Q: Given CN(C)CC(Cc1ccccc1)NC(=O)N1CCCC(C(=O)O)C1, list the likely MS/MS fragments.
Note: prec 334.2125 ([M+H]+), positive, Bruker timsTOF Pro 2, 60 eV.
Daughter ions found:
65.039	3
67.054	4
84.081	45
91.055	100
115.055	22
117.071	37
128.071	7
162.127	3
